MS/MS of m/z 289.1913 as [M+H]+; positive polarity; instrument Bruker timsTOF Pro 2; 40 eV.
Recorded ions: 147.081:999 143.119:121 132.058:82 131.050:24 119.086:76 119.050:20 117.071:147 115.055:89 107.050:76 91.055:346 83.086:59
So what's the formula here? C17H24N2O2. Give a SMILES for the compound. COc1cccc2c1CCC2NC(=O)NC1CCCCC1.
